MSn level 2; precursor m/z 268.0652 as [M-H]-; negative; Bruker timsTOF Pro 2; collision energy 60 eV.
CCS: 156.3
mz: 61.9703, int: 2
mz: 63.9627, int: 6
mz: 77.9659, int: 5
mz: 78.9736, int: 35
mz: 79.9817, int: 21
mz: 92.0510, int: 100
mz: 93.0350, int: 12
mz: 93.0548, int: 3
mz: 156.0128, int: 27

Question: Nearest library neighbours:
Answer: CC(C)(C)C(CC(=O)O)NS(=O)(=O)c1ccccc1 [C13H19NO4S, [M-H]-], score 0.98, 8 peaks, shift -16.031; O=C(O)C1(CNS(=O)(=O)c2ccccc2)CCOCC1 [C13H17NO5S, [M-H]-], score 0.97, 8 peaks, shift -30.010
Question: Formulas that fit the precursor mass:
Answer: C12H15NO4S (+1.1 ppm), C12H13ClFN3O (-2.4 ppm), C9H14ClF2N3O2 (-6.6 ppm), C12H12FNO5 (+9.4 ppm); 23 CHNOPSFCl formulas within 10 ppm
Question: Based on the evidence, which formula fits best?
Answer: C12H15NO4S
Question: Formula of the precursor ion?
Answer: C12H14NO4S-
Question: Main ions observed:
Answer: 156.0128 C6H6NO2S-, 92.0510 C6H6N-, 78.9736 HNO2S-
Question: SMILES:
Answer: O=C(O)CC1(NS(=O)(=O)c2ccccc2)CCC1
